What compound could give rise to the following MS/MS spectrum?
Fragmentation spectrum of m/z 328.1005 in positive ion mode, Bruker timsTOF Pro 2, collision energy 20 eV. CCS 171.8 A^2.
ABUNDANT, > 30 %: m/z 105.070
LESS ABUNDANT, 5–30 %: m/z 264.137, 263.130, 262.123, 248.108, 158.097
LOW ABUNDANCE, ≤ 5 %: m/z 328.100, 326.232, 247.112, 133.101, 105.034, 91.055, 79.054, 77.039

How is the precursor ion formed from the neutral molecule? [M+H]+
Composition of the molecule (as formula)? C18H17NO3S
Propose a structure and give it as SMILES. Cc1cccc(CS(=O)(=O)Cc2cc(-c3ccccc3)on2)c1
